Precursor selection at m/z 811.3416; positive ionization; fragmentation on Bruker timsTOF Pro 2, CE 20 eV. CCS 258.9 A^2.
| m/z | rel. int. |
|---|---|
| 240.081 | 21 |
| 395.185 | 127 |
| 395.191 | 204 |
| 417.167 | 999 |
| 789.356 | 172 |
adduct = [2M+Na]+
neutral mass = 394.1753
formula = C20H22N6O3
rdbe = 13
smiles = CCNc1cnc(-c2noc(C3CC(=O)N(c4ccccc4OCC)C3)n2)cn1
name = 1-(2-ethoxyphenyl)-4-{3-[5-(ethylamino)pyrazin-2-yl]-1,2,4-oxadiazol-5-yl}pyrrolidin-2-one
